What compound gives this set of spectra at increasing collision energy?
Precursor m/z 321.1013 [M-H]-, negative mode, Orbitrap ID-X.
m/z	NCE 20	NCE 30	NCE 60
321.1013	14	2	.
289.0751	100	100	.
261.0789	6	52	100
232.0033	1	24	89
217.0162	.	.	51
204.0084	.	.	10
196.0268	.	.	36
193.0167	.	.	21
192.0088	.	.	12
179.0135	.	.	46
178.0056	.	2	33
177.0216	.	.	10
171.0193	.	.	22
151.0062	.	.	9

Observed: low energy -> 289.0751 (C15H14ClN2O2-) base peak; high energy -> 261.0789 (C14H14ClN2O-) base peak.
Q: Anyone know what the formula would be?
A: C16H19ClN2O3
Q: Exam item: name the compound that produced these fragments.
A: METHYL 8-CHLORO-4-[(3-METHYLBUTYL)AMINO]-2-OXO-1,2-DIHYDROQUINOLINE-3-CARBOXYLATE
Q: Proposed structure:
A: COC(=O)c1c(NCCC(C)C)c2cccc(Cl)c2[nH]c1=O
